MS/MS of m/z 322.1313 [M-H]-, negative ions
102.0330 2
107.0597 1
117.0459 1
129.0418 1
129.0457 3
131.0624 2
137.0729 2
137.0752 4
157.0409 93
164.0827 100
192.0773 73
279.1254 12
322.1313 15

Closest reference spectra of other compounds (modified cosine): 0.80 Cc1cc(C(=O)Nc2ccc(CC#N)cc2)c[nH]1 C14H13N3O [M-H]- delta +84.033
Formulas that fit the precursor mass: C10H22F4N3O2P (0.0 ppm), C17H17N5O2 (+1.1 ppm), C12H17F4N5O (+5.1 ppm), C9H21F4N5OS (-5.3 ppm); 34 CHNOPSFCl formulas within 10 ppm
Write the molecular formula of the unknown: C17H17N5O2
Formula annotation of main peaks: 192.0773 C9H10N3O2-, 164.0827 C8H10N3O-, 157.0409 C9H5N2O-
functional_groups: nitrile; urea; benzene ring; pyrimidine
Q: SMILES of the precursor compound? Cn1cnc2c(c1=O)CCN(C(=O)NCc1ccc(C#N)cc1)C2
Instrument: Bruker timsTOF Pro 2
Energy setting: 20 eV
Collision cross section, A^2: 183.7
